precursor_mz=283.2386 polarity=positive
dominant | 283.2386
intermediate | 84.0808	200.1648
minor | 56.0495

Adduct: [M+H]+
Neutral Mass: 282.2307
Candidate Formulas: C16H30N2O2 (+2.1 ppm)
Formula: C16H30N2O2
Diagnostic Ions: 84.0808 = tetrahydropyridinium (piperidine type)
Groups: amide, secondary amine, piperidine
Smiles: CC1(C)CCC(C)(C)N(C(=O)COC2CCNCC2)C1
Name: 2-(piperidin-4-yloxy)-1-(2,2,5,5-tetramethylpiperidin-1-yl)ethan-1-one
Instrument: Orbitrap ID-X
Collision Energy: NCE 20%
